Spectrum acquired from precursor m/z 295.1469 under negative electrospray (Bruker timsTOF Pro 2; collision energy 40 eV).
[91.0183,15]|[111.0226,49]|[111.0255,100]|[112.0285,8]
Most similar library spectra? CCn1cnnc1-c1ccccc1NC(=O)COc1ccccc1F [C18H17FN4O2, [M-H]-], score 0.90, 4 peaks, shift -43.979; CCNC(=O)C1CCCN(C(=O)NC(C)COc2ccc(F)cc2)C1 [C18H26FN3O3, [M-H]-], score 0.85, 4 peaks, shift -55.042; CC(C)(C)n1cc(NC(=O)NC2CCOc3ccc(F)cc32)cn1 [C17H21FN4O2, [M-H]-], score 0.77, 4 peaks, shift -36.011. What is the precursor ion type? [M-H]-. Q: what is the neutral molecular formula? C15H21FN2O3. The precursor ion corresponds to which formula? C15H20FN2O3-. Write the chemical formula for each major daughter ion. 111.0255 C6H4FO-; 91.0183 C6H3O-. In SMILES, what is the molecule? O=C(NCC(CC)Oc1cccc(F)c1)C(C)NC(C)=O.
